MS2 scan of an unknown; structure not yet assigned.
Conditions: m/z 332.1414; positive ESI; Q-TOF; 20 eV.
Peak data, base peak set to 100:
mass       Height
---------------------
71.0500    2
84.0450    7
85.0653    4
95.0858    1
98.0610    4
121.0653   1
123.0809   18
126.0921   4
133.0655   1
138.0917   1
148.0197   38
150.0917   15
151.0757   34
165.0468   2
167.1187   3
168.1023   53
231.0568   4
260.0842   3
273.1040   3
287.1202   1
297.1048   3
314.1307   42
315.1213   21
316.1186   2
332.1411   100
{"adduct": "[M+H]+", "formula": "C17H18FN3O3", "smiles": "N#Cc1cc(C(=O)NC2CCC(=O)NC2C2CCCO2)ccc1F"}
